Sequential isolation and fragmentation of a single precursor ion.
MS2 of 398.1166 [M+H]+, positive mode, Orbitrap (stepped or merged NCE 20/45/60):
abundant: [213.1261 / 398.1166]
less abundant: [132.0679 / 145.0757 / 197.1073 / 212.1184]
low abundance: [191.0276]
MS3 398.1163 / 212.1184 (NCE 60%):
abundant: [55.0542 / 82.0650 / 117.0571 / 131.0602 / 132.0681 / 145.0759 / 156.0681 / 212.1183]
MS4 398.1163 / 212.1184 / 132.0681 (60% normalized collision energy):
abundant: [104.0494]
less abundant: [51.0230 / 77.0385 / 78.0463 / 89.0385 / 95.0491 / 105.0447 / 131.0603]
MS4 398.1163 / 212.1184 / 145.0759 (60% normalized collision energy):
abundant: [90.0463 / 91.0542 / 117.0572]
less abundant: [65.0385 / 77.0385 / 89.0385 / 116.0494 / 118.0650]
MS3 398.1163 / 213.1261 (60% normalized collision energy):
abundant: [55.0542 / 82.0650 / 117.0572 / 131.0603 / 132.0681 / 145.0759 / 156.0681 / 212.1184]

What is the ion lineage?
C20H20N3O4S+, minus C7H6O4S gives C13H14N3+
C20H20N3O4S+, minus C7H5O4S gives C13H15N3+
What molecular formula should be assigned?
C20H19N3O4S
Structure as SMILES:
O=S(=O)(Nc1ccccc1-c1cn2c(n1)CCCC2)c1ccc2c(c1)OCO2
